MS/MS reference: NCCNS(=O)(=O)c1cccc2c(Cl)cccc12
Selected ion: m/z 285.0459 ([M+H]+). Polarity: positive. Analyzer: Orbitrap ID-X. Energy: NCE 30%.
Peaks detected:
strong (>30%): 44.0495 [C2H6N+] 123.0222 [C2H7N2O2S+] 177.0104 179.0260 189.0215 208.9825 [C10H6ClOS+] 224.9775 [C10H6ClO2S+] 268.0196 [C12H11ClNO2S+]
